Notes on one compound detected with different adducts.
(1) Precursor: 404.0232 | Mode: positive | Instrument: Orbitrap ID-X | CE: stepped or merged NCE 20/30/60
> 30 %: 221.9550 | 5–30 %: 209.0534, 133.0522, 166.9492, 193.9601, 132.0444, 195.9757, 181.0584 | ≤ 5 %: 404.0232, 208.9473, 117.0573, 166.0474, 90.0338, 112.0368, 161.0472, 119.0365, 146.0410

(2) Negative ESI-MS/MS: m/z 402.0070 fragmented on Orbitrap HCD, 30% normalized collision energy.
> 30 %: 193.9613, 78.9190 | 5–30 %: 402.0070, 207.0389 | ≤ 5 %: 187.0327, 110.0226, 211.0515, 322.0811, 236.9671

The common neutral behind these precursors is 403.0159 from 404.0232 as [M+H]+, 403.0143 from 402.0070 as [M-H]-.
formula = C15H13BrF3N3O2
fragments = from the [M-H]- precursor, 207.0389 C7H6F3N2O2-, 193.9613 C8H5BrN-, 187.0327 C7H5F2N2O2-, 78.9190 Br-
smiles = C(=O)(NC1CCN(CC(F)(F)F)C1=O)c1[nH]c2ccccc2c1Br
